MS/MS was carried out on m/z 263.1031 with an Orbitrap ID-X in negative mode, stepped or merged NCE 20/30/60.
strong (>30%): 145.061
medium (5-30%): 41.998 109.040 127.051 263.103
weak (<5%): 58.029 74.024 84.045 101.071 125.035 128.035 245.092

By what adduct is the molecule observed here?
[M-H]-
Exact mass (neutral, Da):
264.1110
Deduce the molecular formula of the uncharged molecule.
C13H16N2O4
Compound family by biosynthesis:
Amino acids and Peptides / Small peptides
Moieties:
carboxylic acid, amide, benzene ring
Enter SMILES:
NC(=O)CCC(NC(=O)Cc1ccccc1)C(=O)O
What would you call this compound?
Phenylacetylglutamine
Found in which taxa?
Homo sapiens
